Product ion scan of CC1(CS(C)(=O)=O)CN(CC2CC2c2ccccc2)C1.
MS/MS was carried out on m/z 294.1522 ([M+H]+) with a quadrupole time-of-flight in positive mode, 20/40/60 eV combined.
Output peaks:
65.0387(2) = C5H5+
91.0546(99) = C7H7+
103.0546(5) = C8H7+
115.0547(12) = C9H7+
116.0624(20) = C9H8+
128.0622(4) = C10H8+
129.0702(14) = C10H9+
131.0861(100) = C10H11+
164.0746(20) = C6H14NO2S+
176.0749(3) = C7H14NO2S+
294.1530(39) = C16H24NO2S+
Ion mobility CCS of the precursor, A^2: 171.1
